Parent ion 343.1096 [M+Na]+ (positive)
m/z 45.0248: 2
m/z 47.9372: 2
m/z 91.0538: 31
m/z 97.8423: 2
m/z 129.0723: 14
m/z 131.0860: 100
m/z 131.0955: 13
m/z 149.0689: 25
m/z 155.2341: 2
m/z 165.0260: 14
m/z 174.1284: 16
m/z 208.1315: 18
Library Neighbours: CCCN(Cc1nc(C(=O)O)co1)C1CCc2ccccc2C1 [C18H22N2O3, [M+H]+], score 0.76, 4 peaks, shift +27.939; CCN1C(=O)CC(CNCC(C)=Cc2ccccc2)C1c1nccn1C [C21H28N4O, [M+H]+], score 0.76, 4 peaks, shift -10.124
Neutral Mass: 320.1195
Formula: C16H20N2O3S
Fragments: 149.0689 C6H10N2NaO+, 131.0860 C10H11+, 91.0538 C7H7+
Diagnostic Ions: 91.0538 = benzyl/tropylium
Smiles: CCCc1nc(CS(=O)(=O)C2CCCc3ccccc32)no1
Instrument: Bruker timsTOF Pro 2
Collision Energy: 40 eV
Ccs: 183.2
